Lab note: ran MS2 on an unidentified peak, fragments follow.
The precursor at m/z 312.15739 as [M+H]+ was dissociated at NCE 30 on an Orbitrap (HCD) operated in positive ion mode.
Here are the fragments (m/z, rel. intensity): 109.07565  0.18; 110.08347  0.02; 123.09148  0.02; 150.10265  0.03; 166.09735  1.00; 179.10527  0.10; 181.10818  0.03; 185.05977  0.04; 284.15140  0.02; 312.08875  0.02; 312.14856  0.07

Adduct [M+H]+ -> M = 312.15739 - 1.0073 = 311.1501 Da
A 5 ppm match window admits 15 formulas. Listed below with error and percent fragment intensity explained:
C12H18FN7O2 -1.6 ppm, 97%
C15H17N7O +2.1 ppm, 100%
C13H22N5O2P -3.2 ppm, 96%
C14H22ClN5O -3.8 ppm, 99%
Parsimony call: C15H17N7O (+2.1 ppm, RDBE 11) beats C14H22ClN5O, which covers the fragments equally but needs more heteroatom kinds.
Interpretation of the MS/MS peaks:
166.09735 C8H12N3O+, loss of C7H6N4
109.07565 C6H9N2+, loss of C9H9N5O
Q: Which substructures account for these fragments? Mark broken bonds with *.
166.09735 *C(=O)NCCn1nc(C)cc1C
109.07565 *Cn1nc(C)cc1C
Conclusion: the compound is Cc1cc(C)n(CCNC(=O)c2nnn(-c3ccccc3)n2)n1, formula C15H17N7O.
